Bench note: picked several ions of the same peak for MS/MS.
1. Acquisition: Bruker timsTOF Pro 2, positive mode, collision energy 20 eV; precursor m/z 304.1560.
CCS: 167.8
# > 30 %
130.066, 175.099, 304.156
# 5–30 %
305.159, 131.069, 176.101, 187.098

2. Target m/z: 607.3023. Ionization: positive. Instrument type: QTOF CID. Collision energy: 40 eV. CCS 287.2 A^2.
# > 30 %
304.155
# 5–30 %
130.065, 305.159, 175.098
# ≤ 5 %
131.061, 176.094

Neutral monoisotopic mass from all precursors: 303.1487 from 304.1560 as [M+H]+, 303.1475 from 607.3023 as [2M+H]+.
formula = C18H17N5
fragments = from the [M+H]+ precursor, 187.098 C10H11N4+, 175.099 C9H11N4+, 130.066 C9H8N+
smiles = n1(C)cnnc1-c1cccc(NCc2cccc3cc[nH]c23)c1
name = N-[(1H-indol-7-yl)methyl]-3-(4-methyl-4H-1,2,4-triazol-3-yl)aniline
